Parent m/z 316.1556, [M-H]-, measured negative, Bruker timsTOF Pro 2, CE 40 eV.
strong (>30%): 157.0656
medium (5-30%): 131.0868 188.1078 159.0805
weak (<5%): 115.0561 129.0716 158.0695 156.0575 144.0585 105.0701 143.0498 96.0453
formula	C18H23NO4
smiles	Cc1ccccc1C1CC1C(=O)N(CC(=O)O)C1CCOCC1
